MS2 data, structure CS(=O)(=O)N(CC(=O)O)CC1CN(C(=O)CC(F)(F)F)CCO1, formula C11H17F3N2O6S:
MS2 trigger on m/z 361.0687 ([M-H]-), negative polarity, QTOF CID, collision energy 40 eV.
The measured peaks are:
mz = np.array([63.963,78.987,108.013,173.093,179.083,195.077,223.073])
abundance = np.array([18,79,11,44,53,28,100])
